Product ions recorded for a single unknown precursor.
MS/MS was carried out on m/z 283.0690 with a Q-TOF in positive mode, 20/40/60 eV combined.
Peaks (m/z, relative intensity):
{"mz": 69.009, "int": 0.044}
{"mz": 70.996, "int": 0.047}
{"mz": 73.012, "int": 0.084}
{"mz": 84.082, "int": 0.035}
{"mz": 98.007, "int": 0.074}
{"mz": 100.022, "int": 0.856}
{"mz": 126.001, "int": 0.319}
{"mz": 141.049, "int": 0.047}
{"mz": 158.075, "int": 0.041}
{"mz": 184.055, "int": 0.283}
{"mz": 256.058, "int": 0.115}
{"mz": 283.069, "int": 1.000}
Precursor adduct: [M+H]+. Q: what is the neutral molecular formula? C11H14N4OS2. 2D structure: Cc1ncsc1C(=O)Nc1nnc(CC(C)C)s1.
